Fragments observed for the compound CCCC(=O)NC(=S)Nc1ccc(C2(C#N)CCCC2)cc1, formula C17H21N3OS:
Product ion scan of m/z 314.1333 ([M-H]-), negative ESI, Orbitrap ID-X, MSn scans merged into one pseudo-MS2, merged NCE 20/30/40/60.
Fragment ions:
mz,intensity,formula
41.998,175,CNO-
86.060,999,C4H8NO-
158.097,189,C11H12N-
181.077,235,
183.093,548,C12H11N2-
210.103,147,
228.139,307,
255.150,158,
